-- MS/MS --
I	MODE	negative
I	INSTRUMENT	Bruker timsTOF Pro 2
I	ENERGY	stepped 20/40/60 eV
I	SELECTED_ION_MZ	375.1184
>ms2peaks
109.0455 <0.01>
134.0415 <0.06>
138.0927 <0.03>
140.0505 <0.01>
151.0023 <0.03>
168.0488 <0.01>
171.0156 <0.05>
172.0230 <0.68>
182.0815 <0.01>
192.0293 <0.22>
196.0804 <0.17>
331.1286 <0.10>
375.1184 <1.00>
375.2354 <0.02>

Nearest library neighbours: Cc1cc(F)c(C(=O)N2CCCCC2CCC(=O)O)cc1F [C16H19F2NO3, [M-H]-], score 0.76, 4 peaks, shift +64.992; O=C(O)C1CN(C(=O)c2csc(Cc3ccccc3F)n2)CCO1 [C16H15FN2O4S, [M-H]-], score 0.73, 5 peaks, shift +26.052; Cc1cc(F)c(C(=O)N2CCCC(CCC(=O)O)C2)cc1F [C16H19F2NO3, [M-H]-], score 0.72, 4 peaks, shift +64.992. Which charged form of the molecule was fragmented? [M-H]-. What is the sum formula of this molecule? C19H21FN2O3S. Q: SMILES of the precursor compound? O=C(O)CCC1CCCCN1C(=O)c1csc(Cc2ccccc2F)n1.
